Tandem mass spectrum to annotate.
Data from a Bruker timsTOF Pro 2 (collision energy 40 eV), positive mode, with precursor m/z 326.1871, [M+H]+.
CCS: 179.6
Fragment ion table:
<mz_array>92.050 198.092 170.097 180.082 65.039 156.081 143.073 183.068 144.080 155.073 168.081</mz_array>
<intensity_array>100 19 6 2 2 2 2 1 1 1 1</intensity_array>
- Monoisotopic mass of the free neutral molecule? 325.1790
- Which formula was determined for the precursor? C19H24N3O2+
- What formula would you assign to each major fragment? 198.092 C13H12NO+; 170.097 C12H12N+; 92.050 C6H6N+
- What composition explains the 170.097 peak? C12H12N+
- How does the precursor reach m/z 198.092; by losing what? C6H12N2O
- what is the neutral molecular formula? C19H23N3O2
- Rings/DBs: 10
- Functional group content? lactam, secondary amine, benzene ring, pyridine
- Elucidated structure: O=C1NCCCCC1NCc1ccc(OCc2ccncc2)cc1
- Compound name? 3-[({4-[(pyridin-4-yl)methoxy]phenyl}methyl)amino]azepan-2-one
